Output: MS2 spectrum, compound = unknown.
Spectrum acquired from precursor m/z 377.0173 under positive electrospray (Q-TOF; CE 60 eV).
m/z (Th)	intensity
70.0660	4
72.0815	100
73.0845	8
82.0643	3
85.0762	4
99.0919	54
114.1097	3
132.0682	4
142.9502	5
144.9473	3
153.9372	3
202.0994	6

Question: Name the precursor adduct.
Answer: [M+H]+
Question: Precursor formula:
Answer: C13H18BrN2O4S+
Question: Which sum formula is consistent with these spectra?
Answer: C13H17BrN2O4S
Question: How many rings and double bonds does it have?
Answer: 6
Question: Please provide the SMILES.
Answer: CCN1CCN(S(=O)(=O)c2ccc(C(=O)O)cc2Br)CC1
Question: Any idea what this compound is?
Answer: 3-bromo-4-[(4-ethylpiperazin-1-yl)sulfonyl]benzoic acid
